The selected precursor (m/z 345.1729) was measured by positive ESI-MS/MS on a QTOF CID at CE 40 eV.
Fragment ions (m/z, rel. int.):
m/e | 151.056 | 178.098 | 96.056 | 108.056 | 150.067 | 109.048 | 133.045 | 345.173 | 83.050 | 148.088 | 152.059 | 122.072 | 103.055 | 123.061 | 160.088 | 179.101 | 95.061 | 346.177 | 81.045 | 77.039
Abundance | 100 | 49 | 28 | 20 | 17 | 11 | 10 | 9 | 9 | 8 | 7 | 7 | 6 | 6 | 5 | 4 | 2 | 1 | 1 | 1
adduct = [M+H]+
formula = C18H21FN4O2
groups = amide, aniline nitrogen, benzene ring, pyrimidine, aryl fluoride
smiles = CCc1ccc(F)cc1C(=O)NC1CCOCC1Nc1ccncn1
